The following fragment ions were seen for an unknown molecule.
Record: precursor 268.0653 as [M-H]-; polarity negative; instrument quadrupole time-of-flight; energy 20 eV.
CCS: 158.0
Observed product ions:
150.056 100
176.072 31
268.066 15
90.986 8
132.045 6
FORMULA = C12H15NO4S
SMILES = Cc1ccc(O)c(C(=O)N2CCS(=O)(=O)CC2)c1
